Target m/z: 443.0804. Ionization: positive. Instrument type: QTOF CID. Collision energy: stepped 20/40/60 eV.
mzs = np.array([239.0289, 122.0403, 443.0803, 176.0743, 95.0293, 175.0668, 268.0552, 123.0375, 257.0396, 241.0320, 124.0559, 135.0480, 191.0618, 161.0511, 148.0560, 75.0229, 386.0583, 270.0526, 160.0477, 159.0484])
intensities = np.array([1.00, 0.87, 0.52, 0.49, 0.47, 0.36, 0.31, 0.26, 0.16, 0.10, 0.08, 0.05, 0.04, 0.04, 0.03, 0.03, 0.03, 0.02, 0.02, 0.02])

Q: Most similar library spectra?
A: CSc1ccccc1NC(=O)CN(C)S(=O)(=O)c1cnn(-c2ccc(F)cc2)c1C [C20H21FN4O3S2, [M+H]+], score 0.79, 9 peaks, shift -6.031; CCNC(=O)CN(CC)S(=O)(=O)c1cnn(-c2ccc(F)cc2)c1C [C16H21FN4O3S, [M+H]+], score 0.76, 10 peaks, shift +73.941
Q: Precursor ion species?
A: [M+H]+
Q: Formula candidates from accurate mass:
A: C18H14F4N4O3S (+1.9 ppm), C11H18Cl2FN10O2P (+4.1 ppm), C14H15ClN8O7 (-4.7 ppm), C20H18Cl2F6 (+9.4 ppm); 355 CHNOPSFCl formulas within 10 ppm
Q: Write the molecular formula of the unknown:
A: C18H14F4N4O3S
Q: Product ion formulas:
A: 268.0552 C11H11FN3O2S+, 175.0668 C10H8FN2+, 161.0511 C9H6FN2+, 95.0293 C6H4F+, 75.0229 C6H3+
Q: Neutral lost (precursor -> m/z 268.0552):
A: C7H4F3NO
Q: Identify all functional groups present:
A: amide, sulfonamide, benzene ring, pyrazole, aryl fluoride
Q: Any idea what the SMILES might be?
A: Cc1c(S(=O)(=O)NCC(=O)Nc2ccc(F)c(F)c2F)cnn1-c1ccc(F)cc1
Q: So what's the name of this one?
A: 2-[1-(4-fluorophenyl)-5-methyl-1H-pyrazole-4-sulfonamido]-N-(2,3,4-trifluorophenyl)acetamide
